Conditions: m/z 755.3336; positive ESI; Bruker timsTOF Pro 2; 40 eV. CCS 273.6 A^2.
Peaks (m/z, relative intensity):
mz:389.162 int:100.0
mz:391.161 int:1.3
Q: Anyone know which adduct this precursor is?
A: [2M+Na]+
Q: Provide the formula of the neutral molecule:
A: C17H26N4O3S
